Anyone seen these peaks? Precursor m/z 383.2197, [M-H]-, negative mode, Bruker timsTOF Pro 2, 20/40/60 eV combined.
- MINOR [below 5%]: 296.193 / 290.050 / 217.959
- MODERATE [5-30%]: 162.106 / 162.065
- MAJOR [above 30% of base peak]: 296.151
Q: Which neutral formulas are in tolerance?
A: C20H28N6O2 (-1.0 ppm), C11H30FN10O2P (-1.3 ppm), C18H38FO3PS (+1.7 ppm), C17H37O7P (-1.9 ppm), C13H33FN8S2 (+4.2 ppm); 51 CHNOPSFCl formulas within 10 ppm
Q: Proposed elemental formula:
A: C20H28N6O2
Q: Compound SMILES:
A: O=C(c1n[nH]c2c1CCC2)N1CCCC(c2[nH]ncc2CN2CCOCC2)C1
